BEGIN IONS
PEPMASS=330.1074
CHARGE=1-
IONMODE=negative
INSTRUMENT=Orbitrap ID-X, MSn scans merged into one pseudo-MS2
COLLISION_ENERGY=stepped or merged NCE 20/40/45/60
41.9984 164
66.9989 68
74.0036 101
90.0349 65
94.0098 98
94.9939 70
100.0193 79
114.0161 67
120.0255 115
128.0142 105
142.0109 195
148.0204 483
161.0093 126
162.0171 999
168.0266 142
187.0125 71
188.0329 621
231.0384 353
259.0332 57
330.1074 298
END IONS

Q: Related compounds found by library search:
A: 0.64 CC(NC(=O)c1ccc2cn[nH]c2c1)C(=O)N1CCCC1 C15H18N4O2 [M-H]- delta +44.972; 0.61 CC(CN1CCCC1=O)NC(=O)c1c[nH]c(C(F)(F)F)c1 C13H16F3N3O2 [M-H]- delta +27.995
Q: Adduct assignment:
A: [M-H]-
Q: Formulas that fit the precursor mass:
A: C14H16F3N3O3 (+0.9 ppm), C12H27ClNO3PS (+2.7 ppm), C10H18N7O4P (-3.4 ppm); 31 CHNOPSFCl formulas within 5 ppm
Q: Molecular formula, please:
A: C14H16F3N3O3
Q: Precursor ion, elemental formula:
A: C14H15F3N3O3-
Q: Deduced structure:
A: CC(NC(=O)c1c[nH]c(=O)c(C(F)(F)F)c1)C(=O)N1CCCC1
